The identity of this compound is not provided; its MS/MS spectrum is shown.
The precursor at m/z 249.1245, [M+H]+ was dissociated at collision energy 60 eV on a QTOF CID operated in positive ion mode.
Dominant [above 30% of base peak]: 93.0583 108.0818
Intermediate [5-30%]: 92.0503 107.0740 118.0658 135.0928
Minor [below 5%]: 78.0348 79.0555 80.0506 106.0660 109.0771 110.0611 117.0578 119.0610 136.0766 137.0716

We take [M+H]+, so the intact neutral weighs 249.1245 - 1.0073 = 248.1172 Da.
Elemental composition C13H16N2O3 (+4.6 ppm, RDBE 7), picked from 11 formulas within 10 ppm.
Peak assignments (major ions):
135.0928 C8H11N2+, loss of C5H6O3
106.0660 C7H8N+, loss of C6H9NO3
93.0583 C6H7N+, loss of C7H10NO3
92.0503 C6H6N+, loss of C7H11NO3
78.0348 C5H4N+, loss of C8H13NO3
Fragment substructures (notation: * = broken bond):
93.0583 *c1ccnc(C)c1
92.0503 *c1ccnc(C)c1
78.0348 *c1ccnc(*)c1
Best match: Cc1cc(C(=O)NC2CC(CC(=O)O)C2)ccn1 [C13H16N2O3]
Similar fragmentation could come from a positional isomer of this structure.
